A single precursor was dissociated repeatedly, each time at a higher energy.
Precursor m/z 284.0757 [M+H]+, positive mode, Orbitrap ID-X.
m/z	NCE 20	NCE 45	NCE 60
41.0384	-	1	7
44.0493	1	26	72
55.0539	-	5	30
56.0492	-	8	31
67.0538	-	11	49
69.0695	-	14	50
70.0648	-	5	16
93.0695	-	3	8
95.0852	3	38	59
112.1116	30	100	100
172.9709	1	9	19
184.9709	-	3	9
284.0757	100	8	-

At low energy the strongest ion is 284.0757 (C12H19BrN3+), but at high energy 112.1116 (C7H14N+) outgrows it.
{"fragments": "172.9709 C5H6BrN2+, 112.1116 C7H14N+, 95.0852 C7H11+, 70.0648 C4H8N+, 69.0695 C5H9+, 67.0538 C5H7+, 56.0492 C3H6N+, 55.0539 C4H7+", "formula": "C12H18BrN3", "smiles": "CC1CCC(CNc2ccc(Br)cn2)NC1", "name": "5-Bromo-N-(((2S,5S)-5-methylpiperidin-2-yl)methyl)pyridin-2-amine"}
